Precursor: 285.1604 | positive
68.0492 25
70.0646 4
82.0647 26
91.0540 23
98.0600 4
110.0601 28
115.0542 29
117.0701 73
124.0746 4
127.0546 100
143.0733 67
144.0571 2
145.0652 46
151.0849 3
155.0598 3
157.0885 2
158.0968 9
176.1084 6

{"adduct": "[M+H]+", "neutral_mass": "284.1525", "formula": "C17H20N2O2", "diagnostic_ions": "91.0540 = benzyl/tropylium", "smiles": "c1(C)onc(C)c1CN(C)C(=O)C1CC1c1ccccc1", "name": "N-[(3,5-dimethyl-1,2-oxazol-4-yl)methyl]-N-methyl-2-phenylcyclopropane-1-carboxamide", "instrument": "Bruker timsTOF Pro 2", "collision_energy": "40 eV", "ccs": "174.1"}
